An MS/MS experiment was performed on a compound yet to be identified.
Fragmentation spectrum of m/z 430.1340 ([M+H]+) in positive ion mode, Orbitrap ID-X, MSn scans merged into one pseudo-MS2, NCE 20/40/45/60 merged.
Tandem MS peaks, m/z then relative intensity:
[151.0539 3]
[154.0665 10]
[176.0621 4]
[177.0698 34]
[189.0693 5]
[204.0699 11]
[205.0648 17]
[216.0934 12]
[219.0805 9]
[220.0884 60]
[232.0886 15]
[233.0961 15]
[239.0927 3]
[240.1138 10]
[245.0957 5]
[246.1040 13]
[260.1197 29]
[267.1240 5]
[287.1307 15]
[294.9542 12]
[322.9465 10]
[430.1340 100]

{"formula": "C20H20FN5O3S", "smiles": "COc1ccc(-c2ncnc(N3CCN(S(=O)(=O)c4cccnc4)CC3)c2F)cc1"}
